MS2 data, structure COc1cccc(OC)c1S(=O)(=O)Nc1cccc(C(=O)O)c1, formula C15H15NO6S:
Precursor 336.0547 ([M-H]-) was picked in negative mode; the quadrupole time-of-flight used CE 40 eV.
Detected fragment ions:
|| Mass || rel. int. || annotation ||
|| 91.0424 || 48 || C6H5N- ||
|| 121.0297 || 100 || C7H5O2- ||
|| 135.0332 || 42 || C7H5NO2- ||
|| 137.0608 || 36 || C8H9O2- ||
|| 181.0540 || 32 ||  ||
|| 182.0601 || 32 ||  ||
|| 213.0787 || 33 ||  ||
|| 246.0226 || 44 || C12H8NO3S- ||
Collision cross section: 180.7
